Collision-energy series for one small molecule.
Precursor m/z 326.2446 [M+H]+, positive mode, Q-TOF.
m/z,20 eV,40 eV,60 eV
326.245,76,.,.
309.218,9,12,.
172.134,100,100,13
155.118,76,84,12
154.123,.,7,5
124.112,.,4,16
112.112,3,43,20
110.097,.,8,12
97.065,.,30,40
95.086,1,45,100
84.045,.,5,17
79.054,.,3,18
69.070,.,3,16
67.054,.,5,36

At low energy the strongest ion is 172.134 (C9H18NO2+), but at high energy 95.086 (C7H11+) outgrows it.
Interpreted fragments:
309.218 C17H29N2O3+; 172.134 C9H18NO2+; 155.118 C8H15N2O+; 124.112 C8H14N+; 112.112 C7H14N+; 110.097 C7H12N+; 97.065 C6H9O+; 95.086 C7H11+
Molecular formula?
C17H31N3O3
SMILES:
CC1CN(C(=O)NC2CCCCC2CN)CC2(CCOCC2)O1
